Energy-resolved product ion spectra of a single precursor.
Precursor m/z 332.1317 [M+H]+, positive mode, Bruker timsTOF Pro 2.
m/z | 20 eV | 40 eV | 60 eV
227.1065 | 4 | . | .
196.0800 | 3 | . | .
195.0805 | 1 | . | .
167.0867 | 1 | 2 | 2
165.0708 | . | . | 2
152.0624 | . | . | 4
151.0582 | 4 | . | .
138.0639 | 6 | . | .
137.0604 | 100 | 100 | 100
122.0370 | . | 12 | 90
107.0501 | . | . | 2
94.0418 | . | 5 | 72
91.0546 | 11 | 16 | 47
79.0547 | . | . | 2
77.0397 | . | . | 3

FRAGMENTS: 137.0604 C8H9O2+, 122.0370 C7H6O2+, 94.0418 C6H6O+, 91.0546 C7H7+
FORMULA: C18H21NO3S
SMILES: COc1cc(CNC(=O)C(C)SCc2ccccc2)ccc1O
